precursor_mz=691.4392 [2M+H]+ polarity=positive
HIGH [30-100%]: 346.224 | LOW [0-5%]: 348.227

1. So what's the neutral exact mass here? 345.2165
2. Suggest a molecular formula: C18H27N5O2
3. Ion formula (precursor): C36H55N10O4+
4. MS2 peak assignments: 346.224 C18H28N5O2+
5. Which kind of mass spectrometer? Bruker timsTOF Pro 2
6. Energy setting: 20 eV
7. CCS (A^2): 269.6
